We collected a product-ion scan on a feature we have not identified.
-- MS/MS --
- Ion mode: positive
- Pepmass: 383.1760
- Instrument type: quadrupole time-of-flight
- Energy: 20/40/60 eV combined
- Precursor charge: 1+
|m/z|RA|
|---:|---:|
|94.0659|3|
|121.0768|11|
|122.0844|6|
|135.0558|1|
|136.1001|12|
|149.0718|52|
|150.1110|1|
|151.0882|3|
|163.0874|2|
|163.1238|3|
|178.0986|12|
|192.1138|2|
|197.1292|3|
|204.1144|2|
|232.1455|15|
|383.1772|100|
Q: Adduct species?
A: [M+H]+
Q: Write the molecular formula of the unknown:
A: C17H26N4O4S
Q: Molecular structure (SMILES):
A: CN(C)c1ccc(C(=O)N2CCCC(S(=O)(=O)N3CCOCC3)C2)cn1
Q: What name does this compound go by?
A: N,N-dimethyl-5-[3-(morpholine-4-sulfonyl)piperidine-1-carbonyl]pyridin-2-amine
